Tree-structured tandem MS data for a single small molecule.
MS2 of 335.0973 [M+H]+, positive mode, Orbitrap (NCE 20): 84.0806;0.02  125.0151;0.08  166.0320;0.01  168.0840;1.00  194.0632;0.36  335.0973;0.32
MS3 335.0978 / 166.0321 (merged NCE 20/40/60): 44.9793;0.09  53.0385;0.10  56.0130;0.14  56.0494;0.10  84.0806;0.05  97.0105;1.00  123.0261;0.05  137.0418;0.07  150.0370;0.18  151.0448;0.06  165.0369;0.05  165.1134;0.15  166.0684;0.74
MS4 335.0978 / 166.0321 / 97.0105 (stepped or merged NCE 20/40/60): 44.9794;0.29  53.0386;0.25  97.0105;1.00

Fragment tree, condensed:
C17H20ClN2OS+, minus C9H12ClN gives C8H8NOS+, minus C3H3NO gives C5H5S+
{"formula": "C17H19ClN2OS", "smiles": "O=C(NCc1ccc(Cl)cc1)N1CCC(c2ccsc2)CC1"}
